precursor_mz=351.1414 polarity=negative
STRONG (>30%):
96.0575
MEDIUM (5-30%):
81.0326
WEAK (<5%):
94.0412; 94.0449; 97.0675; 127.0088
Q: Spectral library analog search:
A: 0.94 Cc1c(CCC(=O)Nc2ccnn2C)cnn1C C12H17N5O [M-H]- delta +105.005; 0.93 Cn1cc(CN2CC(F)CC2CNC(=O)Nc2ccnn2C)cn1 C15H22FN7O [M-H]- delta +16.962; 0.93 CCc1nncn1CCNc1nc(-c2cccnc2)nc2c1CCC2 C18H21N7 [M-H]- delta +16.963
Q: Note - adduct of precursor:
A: [M-H]-
Q: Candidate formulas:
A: C15H21FN6OS (+1.5 ppm), C17H22ClFN4O (+5.8 ppm), C11H23F3N2O7 (+8.4 ppm), C17H24N2O4S (+8.5 ppm); 62 CHNOPSFCl formulas within 10 ppm
Q: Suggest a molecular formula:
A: C15H21FN6OS
Q: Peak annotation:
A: 94.0412 C4H4N3-
Q: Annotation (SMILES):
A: Cc1nc(CN2CC(F)CC2CNC(=O)Nc2ccnn2C)cs1
Q: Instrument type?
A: Bruker timsTOF Pro 2
Q: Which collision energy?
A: 40 eV
Q: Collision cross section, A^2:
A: 195.5
